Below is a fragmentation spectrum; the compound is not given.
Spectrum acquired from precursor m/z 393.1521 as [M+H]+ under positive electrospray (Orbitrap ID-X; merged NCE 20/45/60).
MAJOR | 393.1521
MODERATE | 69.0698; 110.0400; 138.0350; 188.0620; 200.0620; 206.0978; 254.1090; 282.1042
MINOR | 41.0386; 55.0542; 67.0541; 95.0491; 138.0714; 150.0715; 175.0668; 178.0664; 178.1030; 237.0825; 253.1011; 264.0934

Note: [M+H]+ assumed; M = 393.1521 - 1.0073 = 392.1448 Da.
Within 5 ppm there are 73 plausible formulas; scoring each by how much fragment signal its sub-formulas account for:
C22H18F2N4O -0.1 ppm, 100%
C16H26ClFN4O2S -0.2 ppm, 99%
C24H22ClFN2 -1.9 ppm, 96%
Record: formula C22H18F2N4O; mass accuracy -0.1 ppm; RDBE 15; chosen by fragment support.
Interpretation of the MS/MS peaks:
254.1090 C15H13FN3+, loss of C7H6FNO
206.0978 C12H13FNO+, loss of C10H6FN3
138.0350 C7H5FNO+, loss of C15H14FN3
110.0400 C6H5FN+, loss of C16H14FN3O
69.0698 C5H9+, loss of C17H10F2N4O
Substructure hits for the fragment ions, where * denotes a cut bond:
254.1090 *C1CCN(c2c(C#N)cnc3ccc(F)cc23)CC1
206.0978 *CCC(CC*)C(=O)Nc1ccc(F)cc1
138.0350 *C(=O)Nc1ccc(F)cc1
110.0400 *Nc1ccc(F)cc1
Which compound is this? 1-(3-cyano-6-fluoroquinolin-4-yl)-N-(4-fluorophenyl)piperidine-4-carboxamide, C22H18F2N4O, SMILES N#Cc1cnc2ccc(F)cc2c1N1CCC(C(=O)Nc2ccc(F)cc2)CC1.
